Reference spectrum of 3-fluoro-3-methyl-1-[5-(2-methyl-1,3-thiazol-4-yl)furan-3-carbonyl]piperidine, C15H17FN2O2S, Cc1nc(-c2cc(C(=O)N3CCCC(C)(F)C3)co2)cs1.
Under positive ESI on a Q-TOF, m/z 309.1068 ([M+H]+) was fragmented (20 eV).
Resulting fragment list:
192.012 100
289.101 67
309.108 21
Collision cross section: 172.7
